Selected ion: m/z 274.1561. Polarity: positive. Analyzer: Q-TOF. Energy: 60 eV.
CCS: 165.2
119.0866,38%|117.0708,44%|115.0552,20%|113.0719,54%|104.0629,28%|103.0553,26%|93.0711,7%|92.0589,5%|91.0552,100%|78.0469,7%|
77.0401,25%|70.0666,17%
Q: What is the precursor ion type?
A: [M+H]+
Q: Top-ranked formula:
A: C15H19N3O2
Q: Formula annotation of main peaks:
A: 119.0866 C9H11+, 117.0708 C9H9+, 113.0719 C5H9N2O+, 104.0629 C8H8+, 91.0552 C7H7+
Q: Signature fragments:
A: 91.0552 = benzyl/tropylium; 77.0401 = phenyl
Q: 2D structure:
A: Cc1ccccc1C(C)NC(=O)Nc1nc(C)c(C)o1
